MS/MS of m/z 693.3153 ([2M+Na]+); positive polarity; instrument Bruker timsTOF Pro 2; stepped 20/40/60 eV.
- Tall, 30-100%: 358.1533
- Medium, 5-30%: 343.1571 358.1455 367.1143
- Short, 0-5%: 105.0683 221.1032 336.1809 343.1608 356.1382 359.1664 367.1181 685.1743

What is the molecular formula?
C20H21N3O2
Determine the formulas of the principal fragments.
358.1533 C20H21N3NaO2+
Which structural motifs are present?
amide; methoxy; benzene ring; pyrazole
Candidate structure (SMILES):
COC(C)(C(=O)Nc1cccc(Cn2cccn2)c1)c1ccccc1
